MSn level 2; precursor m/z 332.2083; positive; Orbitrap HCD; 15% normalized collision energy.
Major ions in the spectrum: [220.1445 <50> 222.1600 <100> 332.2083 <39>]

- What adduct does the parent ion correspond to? [M+H]+
- Candidate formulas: C17H25N5O2 (+0.6 ppm), C17H33NOS2 (+2.0 ppm), C14H26FN5O3 (-2.9 ppm); 11 CHNOPSFCl formulas within 5 ppm
- Molecular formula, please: C17H25N5O2
- Peak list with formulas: 222.1600 C12H20N3O+; 220.1445 C12H18N3O+
- Annotated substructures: tertiary amine; piperidine; pyrimidine
- Enter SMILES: Cc1cnc(OCC2CCCN(Cc3nc(C(C)C)no3)C2)nc1
